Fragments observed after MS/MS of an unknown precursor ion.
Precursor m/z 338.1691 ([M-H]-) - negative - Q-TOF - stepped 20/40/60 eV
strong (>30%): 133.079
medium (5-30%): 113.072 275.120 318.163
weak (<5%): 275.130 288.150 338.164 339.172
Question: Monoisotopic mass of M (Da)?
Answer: 339.1758
Question: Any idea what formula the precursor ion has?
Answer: C17H22F2N3O2-
Question: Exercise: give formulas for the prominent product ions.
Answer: 318.163 C17H21FN3O2-, 275.120 C15H16FN2O2-, 133.079 C5H10FN2O-, 113.072 C5H9N2O-
Question: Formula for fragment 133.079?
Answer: C5H10FN2O-
Question: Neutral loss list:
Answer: FH (hydrogen fluoride) to 318.163
Question: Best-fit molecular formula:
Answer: C17H23F2N3O2
Question: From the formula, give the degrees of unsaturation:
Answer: 7
Question: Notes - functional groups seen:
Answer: amide, urea, benzene ring, aryl fluoride
Question: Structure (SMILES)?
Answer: CC(NC(=O)NCC1(c2ccc(F)cc2)CCC1)C(=O)NCCF
